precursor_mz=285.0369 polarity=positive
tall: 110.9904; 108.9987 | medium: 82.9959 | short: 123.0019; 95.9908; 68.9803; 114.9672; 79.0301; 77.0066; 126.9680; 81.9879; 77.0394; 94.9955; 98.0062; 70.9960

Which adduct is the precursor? [M+H]+. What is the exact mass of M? 284.0289. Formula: C11H12N2O3S2. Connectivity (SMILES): CCOC(=O)C(C)Sc1nnc(-c2cccs2)o1. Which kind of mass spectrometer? Bruker timsTOF Pro 2. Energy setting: 60 eV. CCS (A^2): 160.3.
